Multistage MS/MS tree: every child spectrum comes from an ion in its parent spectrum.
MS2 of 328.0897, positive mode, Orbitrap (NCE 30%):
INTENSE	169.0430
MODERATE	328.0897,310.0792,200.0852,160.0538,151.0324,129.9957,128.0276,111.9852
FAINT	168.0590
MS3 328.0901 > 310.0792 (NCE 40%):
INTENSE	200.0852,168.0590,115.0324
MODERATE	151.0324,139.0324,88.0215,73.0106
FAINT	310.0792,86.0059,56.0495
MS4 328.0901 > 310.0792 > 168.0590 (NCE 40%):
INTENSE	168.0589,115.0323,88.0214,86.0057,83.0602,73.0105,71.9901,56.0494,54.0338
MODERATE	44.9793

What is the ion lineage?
C12H18N5O2S2+ -(H2O)-> C12H16N5OS2+ -(C5H6N2OS)-> C7H10N3S+
Adduct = [M+H]+
Formula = C12H17N5O2S2
Smiles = COCCc1nsc(NC(C)CNC(=O)c2ccsn2)n1
